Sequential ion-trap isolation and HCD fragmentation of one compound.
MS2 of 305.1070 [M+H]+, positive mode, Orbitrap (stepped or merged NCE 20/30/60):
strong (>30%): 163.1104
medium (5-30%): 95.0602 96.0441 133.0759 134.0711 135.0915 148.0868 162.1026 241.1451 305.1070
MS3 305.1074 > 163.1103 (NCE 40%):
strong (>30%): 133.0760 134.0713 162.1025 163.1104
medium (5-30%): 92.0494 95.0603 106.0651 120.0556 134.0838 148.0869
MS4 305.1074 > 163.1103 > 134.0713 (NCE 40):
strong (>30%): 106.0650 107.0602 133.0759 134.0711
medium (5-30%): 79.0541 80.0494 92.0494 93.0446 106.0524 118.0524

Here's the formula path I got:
C14H17N4O2S+ -(C5H4NO2S)-> C9H13N3+ -(C2H5)-> C7H8N3+
1. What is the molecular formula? C14H16N4O2S
2. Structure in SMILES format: Cn1cc(C2=CCCN(S(=O)(=O)c3ccccn3)C2)cn1
